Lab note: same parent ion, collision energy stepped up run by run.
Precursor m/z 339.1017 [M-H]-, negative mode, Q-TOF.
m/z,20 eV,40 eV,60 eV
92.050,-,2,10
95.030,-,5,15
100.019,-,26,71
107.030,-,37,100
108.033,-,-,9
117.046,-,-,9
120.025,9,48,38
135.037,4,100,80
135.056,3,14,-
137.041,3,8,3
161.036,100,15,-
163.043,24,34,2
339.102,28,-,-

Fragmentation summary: 163.043 C7H4FN4-; 161.036 C8H5N2O2-; 135.056 C7H7N2O-; 100.019 C7H2N-; 95.030 C6H4F-. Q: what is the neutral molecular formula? C16H13FN6O2. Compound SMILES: NC(=O)c1ccc(NC(=O)Cn2nnc(-c3cccc(F)c3)n2)cc1.
